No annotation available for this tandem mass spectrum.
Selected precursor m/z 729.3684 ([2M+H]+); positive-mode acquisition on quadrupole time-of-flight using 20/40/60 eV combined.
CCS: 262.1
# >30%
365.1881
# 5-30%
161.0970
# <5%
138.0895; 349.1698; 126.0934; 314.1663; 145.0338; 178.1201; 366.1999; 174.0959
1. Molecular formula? C19H28N2O3S
2. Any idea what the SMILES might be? CC(CCC(=O)N1CCOC2(CCS(=N)(=O)CC2)C1)c1ccccc1
